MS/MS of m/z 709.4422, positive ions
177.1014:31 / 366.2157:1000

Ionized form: [2M+Na]+
State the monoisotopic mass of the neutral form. 343.2260
Molecular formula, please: C20H29N3O2
Exercise: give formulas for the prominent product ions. 366.2157 C20H29N3NaO2+
Substructures: amide, urea, benzene ring, pyrrolidine
Name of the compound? N2-cyclopropyl-N1-[1-(2,4-dimethylphenyl)propan-2-yl]pyrrolidine-1,2-dicarboxamide
SMILES: C(=O)(NC1CC1)C1CCCN1C(=O)NC(C)Cc1ccc(C)cc1C
Instrument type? Bruker timsTOF Pro 2
Which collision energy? stepped 20/40/60 eV
Collision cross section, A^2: 263.0
